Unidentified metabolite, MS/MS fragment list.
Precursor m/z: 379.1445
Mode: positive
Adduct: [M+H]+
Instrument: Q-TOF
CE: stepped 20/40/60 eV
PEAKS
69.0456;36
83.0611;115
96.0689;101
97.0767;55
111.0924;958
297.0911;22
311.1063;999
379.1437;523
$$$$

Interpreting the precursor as [M+H]+ gives M = 379.1445 - 1.0073, i.e. 378.1372 Da.
10 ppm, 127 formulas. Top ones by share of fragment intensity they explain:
C10H19F5N8S -0.3 ppm, 100%
C18H18N8S -0.8 ppm, 100%
C10H22N10O2S2 +1.0 ppm, 100%
C25H18N2O2 +1.0 ppm, 100%
C17H22N4O4S +2.8 ppm, 100%
Equally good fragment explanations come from C17H22N4O4S and C18H18N8S. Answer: C17H22N4O4S, with +2.8 ppm error and RDBE 9.
Fragment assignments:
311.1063 C14H19N2O4S+, loss of C3H4N2
111.0924 C6H11N2+, loss of C11H12N2O4S
97.0767 C5H9N2+, loss of C12H14N2O4S
96.0689 C5H8N2+, loss of C12H15N2O4S
83.0611 C4H7N2+, loss of C13H16N2O4S
69.0456 C3H5N2+, loss of C14H18N2O4S
Putative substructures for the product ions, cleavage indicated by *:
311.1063 *C1CN(S(=O)(=O)c2cccc3c2OCCO3)CCN1CC
111.0924 *C1CN(*)CCN1CC
97.0767 *CC(*)c1ncc[nH]1
96.0689 *CC(*)c1ncc[nH]1
Structure: CCN1CCN(S(=O)(=O)c2cccc3c2OCCO3)CC1c1ncc[nH]1 (C17H22N4O4S).
